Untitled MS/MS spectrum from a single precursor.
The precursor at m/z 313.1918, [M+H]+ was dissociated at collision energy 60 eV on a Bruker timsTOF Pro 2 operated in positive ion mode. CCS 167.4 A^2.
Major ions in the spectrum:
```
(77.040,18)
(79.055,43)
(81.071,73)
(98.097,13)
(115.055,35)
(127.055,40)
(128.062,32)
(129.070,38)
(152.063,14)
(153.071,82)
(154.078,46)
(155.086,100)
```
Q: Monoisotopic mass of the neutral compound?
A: 312.1838
Q: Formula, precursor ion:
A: C19H25N2O2+
Q: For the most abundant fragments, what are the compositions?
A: 155.086 C12H11+; 153.071 C12H9+; 81.071 C6H9+
Q: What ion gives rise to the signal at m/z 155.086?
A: C12H11+
Q: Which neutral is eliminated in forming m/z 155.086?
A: C7H14N2O2
Q: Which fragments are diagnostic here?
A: 77.040 = phenyl
Q: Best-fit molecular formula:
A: C19H24N2O2
Q: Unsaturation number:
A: 9
Q: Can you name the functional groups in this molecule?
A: alcohol, urea, benzene ring
Q: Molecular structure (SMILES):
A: O=C(NCCc1cccc2ccccc12)NCC1CCCC1O
